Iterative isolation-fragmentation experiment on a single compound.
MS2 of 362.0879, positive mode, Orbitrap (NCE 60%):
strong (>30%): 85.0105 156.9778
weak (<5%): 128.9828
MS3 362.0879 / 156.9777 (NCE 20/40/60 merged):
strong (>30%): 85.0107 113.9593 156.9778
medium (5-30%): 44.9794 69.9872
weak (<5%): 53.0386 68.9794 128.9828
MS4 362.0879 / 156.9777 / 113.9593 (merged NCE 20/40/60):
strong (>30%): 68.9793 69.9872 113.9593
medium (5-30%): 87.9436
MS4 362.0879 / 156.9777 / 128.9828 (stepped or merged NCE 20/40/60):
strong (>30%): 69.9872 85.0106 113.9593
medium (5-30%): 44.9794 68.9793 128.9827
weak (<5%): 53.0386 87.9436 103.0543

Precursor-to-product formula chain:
C18H20NO3S2+, minus C12H15NO2 gives C6H5OS2+, minus C2H3O gives C4H2S2+
C18H20NO3S2+, minus C12H15NO2 gives C6H5OS2+, minus CO gives C5H5S2+
ADDUCT: [M+H]+
FORMULA: C18H19NO3S2
SMILES: CCOC(=O)C1Cc2ccccc2CN1C(=O)c1ccc(SC)s1
